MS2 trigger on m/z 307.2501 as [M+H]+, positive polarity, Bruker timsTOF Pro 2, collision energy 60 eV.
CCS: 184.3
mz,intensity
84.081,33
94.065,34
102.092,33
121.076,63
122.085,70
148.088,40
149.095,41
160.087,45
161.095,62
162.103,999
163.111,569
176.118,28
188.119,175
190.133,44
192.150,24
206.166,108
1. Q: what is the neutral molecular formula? C17H30N4O
2. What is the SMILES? Cc1nc(N2CCN(CCCO)CC2)nc(C)c1CC(C)C
3. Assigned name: 3-{4-[4,6-dimethyl-5-(2-methylpropyl)pyrimidin-2-yl]piperazin-1-yl}propan-1-ol
